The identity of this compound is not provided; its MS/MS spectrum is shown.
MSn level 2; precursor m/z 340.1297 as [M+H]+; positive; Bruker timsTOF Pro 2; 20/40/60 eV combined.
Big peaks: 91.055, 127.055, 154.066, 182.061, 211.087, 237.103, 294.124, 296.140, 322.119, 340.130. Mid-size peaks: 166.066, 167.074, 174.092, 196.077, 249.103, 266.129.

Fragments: 322.119 C18H16N3O3+, 294.124 C17H16N3O2+, 91.055 C7H7+
Formula: C18H17N3O4
Rdbe: 12
Smiles: O=C(NC1CCN(Cc2ccccc2)C1=O)c1ccc(C(=O)O)nc1
